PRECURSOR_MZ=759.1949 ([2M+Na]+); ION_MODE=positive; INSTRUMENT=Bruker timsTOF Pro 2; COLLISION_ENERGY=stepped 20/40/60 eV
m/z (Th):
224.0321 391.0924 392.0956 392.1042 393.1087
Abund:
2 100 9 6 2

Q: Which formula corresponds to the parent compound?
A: C16H20N2O6S
Q: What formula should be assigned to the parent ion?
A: C32H40N4NaO12S2+
Q: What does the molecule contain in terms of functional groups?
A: carboxylic acid; amide; aniline nitrogen; sulfonamide; benzene ring; morpholine
Q: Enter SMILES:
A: C(=O)(c1ccc(N2CCCS2(=O)=O)cc1)N1CCOC(CC(=O)O)C1
